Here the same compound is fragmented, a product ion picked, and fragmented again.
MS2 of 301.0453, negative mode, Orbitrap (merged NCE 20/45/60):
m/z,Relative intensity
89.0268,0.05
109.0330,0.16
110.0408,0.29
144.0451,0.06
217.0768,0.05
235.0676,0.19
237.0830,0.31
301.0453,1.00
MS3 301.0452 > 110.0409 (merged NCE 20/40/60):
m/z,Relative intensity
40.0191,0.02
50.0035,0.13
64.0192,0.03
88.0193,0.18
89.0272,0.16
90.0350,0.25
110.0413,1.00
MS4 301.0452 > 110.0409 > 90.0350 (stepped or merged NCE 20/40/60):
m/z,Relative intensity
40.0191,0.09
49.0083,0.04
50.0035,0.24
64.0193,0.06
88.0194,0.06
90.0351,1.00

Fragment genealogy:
C15H10FN2O2S- -(C9H5NO2S)-> C6H5FN- -(FH)-> C6H4N-
Q: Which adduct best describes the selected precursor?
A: [M-H]-
Q: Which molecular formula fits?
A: C15H11FN2O2S
Q: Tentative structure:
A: O=S(=O)(Nc1cccc(F)c1)c1ccc2ncccc2c1
